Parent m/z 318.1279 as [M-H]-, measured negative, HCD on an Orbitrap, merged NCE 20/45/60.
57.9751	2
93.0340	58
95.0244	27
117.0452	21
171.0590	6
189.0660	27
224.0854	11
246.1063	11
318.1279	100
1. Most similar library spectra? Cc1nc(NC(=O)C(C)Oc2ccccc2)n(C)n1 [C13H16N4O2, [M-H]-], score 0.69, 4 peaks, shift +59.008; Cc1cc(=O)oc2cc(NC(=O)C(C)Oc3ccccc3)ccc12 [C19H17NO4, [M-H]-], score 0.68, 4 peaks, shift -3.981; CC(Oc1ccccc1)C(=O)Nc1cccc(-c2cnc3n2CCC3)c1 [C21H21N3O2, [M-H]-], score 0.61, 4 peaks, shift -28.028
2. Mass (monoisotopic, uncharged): 319.1354
3. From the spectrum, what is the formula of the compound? C16H21N3O2S
4. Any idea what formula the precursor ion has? C16H20N3O2S-
5. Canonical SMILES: CC(Oc1ccccc1)C(=O)Nc1nnc(CC(C)(C)C)s1
